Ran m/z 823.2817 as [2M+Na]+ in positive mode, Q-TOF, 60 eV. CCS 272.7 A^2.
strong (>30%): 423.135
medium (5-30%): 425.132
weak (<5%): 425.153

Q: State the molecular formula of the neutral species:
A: C21H24N2O4S
